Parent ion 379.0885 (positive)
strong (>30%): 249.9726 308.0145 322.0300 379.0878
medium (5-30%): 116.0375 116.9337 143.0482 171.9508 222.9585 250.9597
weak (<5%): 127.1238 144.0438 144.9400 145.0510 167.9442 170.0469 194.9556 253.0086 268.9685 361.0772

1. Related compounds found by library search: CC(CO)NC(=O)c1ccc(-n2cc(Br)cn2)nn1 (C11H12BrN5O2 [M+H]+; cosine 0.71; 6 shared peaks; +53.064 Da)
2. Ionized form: [M+H]+
3. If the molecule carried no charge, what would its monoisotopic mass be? 378.0804
4. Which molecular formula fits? C15H19BrN6O
5. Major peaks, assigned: 322.0300 C12H13BrN5O+; 308.0145 C11H11BrN5O+; 249.9726 C8H5BrN5+; 145.0510 C7H5N4+; 144.9400 C3H2BrN2+
6. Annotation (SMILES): CC1CN(C)CC(C)N1C(=O)c1ccc(-n2cc(Br)cn2)nn1
7. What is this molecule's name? 3-(4-bromo-1H-pyrazol-1-yl)-6-(2,4,6-trimethylpiperazine-1-carbonyl)pyridazine
8. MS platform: Bruker timsTOF Pro 2
9. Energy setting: stepped 20/40/60 eV
10. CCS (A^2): 184.1
